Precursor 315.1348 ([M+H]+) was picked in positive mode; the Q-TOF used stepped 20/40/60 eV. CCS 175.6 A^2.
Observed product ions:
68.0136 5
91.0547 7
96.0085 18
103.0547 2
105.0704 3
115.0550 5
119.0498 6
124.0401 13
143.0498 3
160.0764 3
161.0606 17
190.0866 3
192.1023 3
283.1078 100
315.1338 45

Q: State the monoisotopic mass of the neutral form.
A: 314.1267
Q: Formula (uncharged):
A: C17H18N2O4
Q: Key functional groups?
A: ester; amide; methoxy; benzene ring
Q: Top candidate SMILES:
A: CCc1nocc1C(=O)N1CCc2c(cccc2C(=O)OC)C1
